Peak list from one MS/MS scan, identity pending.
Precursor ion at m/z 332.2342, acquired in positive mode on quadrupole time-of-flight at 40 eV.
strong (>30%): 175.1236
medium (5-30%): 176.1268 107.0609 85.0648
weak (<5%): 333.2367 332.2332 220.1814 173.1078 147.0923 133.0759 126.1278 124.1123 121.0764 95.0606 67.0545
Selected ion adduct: [M+H]+. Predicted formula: C19H29N3O2. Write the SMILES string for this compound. CCN(CC1CCN(c2ccccn2)CC1)C(=O)C1CCOCC1. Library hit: N-ethyl-N-{[1-(pyridin-2-yl)piperidin-4-yl]methyl}oxane-4-carboxamide.
